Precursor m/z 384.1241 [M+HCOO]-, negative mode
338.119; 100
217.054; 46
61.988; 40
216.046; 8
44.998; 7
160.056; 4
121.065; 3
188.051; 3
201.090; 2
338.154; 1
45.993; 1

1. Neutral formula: C20H18FNO3
2. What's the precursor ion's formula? C21H19FNO5-
3. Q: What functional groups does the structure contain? amide; benzene ring; furan; aryl fluoride
4. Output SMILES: Cc1ccc(OCc2ccc(C(=O)Nc3ccc(F)cc3)o2)cc1C
5. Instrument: Orbitrap ID-X, MSn scans merged into one pseudo-MS2
6. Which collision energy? merged NCE 15/20/40/60
